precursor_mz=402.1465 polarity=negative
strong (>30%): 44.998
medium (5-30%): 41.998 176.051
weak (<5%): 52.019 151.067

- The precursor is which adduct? [M+HCOO]-
- Possible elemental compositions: C15H24F4NO2P (+0.6 ppm), C11H21F6N3O3 (-1.2 ppm), C19H20FN3O3 (-1.6 ppm); 36 CHNOPSFCl formulas within 5 ppm
- What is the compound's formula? C19H20FN3O3
- Which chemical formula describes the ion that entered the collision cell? C20H21FN3O5-
- Translate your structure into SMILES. COc1ccccc1CNC(=O)NC1CC(=O)N(c2cccc(F)c2)C1
- Instrument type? Orbitrap ID-X
- CE: NCE 60
